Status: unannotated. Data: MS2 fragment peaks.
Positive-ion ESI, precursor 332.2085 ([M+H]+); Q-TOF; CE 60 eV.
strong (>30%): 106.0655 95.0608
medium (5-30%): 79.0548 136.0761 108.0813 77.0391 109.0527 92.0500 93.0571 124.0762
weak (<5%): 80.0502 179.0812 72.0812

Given [M+H]+, one obtains M = 332.2085 - 1.0073 = 331.2012 Da.
Mass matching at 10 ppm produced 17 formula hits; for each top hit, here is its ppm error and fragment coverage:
C17H25N5O2 +1.2 ppm, 100%
C14H26FN5O3 -2.2 ppm, 99%
C12H26ClN9 +3.8 ppm, 100%
C15H24F3N5 +8.6 ppm, 99%
C12H23F2N9 -9.7 ppm, 99%
Spectrum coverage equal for C17H25N5O2 and C12H26ClN9. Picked C17H25N5O2, +1.2 ppm, RDBE 8.
Main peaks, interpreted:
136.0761 C8H10NO+, loss of C9H16N4O
108.0813 C7H10N+, loss of C10H16N4O2
106.0655 C7H8N+, loss of C10H18N4O2
95.0608 C5H7N2+, loss of C12H19N3O2
77.0391 C6H5+, loss of C11H21N5O2
Fragment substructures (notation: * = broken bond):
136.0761 *Cc1ccc(C)nc1OC
108.0813 *Cc1ccc(C)nc1*
106.0655 *Cc1ccc(C)nc1*
95.0608 *Cc1cnn(C)c1
It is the C17H25N5O2 compound drawn as CCCN(Cc1cnn(C)c1)C(=O)NCc1ccc(C)nc1OC.
